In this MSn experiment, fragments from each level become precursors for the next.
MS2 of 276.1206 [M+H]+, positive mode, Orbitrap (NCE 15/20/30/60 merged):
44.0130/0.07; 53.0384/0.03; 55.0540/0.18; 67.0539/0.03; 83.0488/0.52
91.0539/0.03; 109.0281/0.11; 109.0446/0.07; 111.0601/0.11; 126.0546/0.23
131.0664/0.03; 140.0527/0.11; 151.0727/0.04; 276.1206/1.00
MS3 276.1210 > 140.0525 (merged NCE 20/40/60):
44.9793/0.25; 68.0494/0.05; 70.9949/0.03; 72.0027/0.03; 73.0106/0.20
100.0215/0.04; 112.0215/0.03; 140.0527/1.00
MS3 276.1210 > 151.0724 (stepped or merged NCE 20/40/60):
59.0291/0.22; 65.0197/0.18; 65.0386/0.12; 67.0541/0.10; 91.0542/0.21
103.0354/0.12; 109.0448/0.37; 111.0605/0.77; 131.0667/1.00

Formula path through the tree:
C13H17F3NO2+ -(C6H7NO2)-> C7H10F3+
1. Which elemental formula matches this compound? C13H16F3NO2
2. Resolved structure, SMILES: Cc1cc(C(=O)NC2CCC(C(F)(F)F)CC2)co1
